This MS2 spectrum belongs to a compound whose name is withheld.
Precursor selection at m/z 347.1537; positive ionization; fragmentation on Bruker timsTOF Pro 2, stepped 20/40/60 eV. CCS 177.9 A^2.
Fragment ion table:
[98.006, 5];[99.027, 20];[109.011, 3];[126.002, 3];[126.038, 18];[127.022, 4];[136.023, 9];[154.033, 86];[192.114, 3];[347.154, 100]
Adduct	[M+H]+
Formula	C17H22N4O2S
Groups	amide; methoxy; aniline nitrogen; pyridine; piperazine; thiazole
Smiles	COc1ccc(N2CCN(C(=O)c3scnc3C(C)C)CC2)nc1
